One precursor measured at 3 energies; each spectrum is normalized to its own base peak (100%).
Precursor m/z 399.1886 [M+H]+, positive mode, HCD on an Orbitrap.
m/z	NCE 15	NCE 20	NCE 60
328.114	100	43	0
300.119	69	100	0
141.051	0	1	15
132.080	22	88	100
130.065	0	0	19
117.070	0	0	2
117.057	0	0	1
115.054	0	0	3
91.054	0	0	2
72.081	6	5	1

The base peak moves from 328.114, C19H16F2NO2+, at the lowest energy to 132.080, C9H10N+, at the highest.
Question: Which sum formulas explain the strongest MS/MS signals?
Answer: 328.114 C19H16F2NO2+, 300.119 C18H16F2NO+, 141.051 C8H7F2+, 132.080 C9H10N+, 130.065 C9H8N+
Question: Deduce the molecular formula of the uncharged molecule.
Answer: C23H24F2N2O2
Question: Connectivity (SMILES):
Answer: O=C(C1Cc2ccccc2CN1C(=O)Cc1ccc(C(F)F)cc1)N1CCCC1
